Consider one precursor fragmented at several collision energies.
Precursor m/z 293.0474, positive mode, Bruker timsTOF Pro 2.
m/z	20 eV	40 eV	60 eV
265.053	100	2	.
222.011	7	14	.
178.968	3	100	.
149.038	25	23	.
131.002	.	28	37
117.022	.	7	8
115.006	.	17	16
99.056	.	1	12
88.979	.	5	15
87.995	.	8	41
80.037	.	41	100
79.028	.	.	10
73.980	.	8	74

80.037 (C4H4N2+) becomes the base peak at high energy, while 265.053 (C8H14ClN4O2S+) holds that role at low energy.
{"adduct": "[M+H]+", "fragments": "265.053 C8H14ClN4O2S+; 222.011 C6H9ClN3O2S+; 178.968 C4H4ClN2O2S+; 149.038 C4H9N2O2S+; 115.006 C4H4ClN2+; 99.056 C4H7N2O+; 80.037 C4H4N2+; 79.028 C4H3N2+", "formula": "C9H13ClN4O3S", "smiles": "CC1C(=O)NCCN1S(=O)(=O)c1c(Cl)cnn1C", "name": "4-[(4-chloro-1-methyl-1H-pyrazol-5-yl)sulfonyl]-3-methylpiperazin-2-one"}
